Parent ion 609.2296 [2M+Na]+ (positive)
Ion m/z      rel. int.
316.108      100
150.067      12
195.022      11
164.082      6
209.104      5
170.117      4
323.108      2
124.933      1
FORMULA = C14H19N3O2S
SMILES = CC(C)C(CCO)NC(=O)c1sc2ncccc2c1N
INSTRUMENT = Bruker timsTOF Pro 2
COLLISION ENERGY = 60 eV
CCS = 237.5
